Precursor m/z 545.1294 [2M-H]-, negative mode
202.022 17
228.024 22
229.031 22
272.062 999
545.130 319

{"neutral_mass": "273.0684", "formula": "C12H11N5OS", "precursor_ion": "C24H21N10O2S2-", "fragments": "272.062 C12H10N5OS-", "smiles": "O=c1nc(C=Cc2cnnn2C)[nH]c2scc(C)c12", "instrument": "Bruker timsTOF Pro 2", "collision_energy": "stepped 20/40/60 eV", "ccs": "236.4"}
